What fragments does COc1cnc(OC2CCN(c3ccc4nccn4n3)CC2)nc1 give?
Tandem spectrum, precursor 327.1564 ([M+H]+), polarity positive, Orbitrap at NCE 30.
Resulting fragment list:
127.050; I=6
147.066; I=100
201.113; I=88
327.156; I=8
